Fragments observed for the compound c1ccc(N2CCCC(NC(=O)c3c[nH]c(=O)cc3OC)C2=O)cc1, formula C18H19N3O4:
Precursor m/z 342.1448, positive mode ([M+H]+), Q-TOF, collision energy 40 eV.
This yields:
92.9980 | 0.03 C5HO2+
120.0087 | 0.03 C6H2NO2+
124.0400 | 0.03 C6H6NO2+
146.0969 | 0.35 C10H12N+
152.0350 | 1.00 C7H6NO3+
173.1079 | 0.11 C11H13N2+
191.1187 | 0.10 C11H15N2O+
